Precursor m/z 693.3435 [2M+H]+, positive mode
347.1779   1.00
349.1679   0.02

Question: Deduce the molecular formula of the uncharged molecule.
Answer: C19H23FN2O3
Question: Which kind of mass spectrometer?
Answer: Bruker timsTOF Pro 2
Question: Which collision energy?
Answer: 20 eV
Question: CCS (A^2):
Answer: 251.2
